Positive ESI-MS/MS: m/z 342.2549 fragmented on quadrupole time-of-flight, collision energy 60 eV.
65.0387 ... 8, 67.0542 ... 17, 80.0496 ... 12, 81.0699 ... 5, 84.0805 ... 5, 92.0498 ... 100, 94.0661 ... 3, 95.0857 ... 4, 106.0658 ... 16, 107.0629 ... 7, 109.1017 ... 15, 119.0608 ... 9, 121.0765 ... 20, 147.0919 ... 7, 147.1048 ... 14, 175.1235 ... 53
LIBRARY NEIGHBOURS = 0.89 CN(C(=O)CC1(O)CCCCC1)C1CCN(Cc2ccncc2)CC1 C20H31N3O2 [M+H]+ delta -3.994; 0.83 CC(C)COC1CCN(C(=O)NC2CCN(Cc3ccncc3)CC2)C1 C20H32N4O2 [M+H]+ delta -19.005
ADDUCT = [M+H]+
NEUTRAL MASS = 341.2467
CANDIDATE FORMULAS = C18H32FN3O2 (-0.7 ppm), C13H33ClFN7 (+1.8 ppm), C21H31N3O (+2.7 ppm), C16H31F4N3 (+6.5 ppm), C10H31N9O4 (-6.7 ppm); 12 CHNOPSFCl formulas within 10 ppm
FORMULA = C21H31N3O
PRECURSOR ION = C21H32N3O+
GROUPS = amide; tertiary amine; pyridine; piperidine
SMILES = CN(C(=O)CC1CC2CCC1C2)C1CCN(Cc2ccncc2)CC1
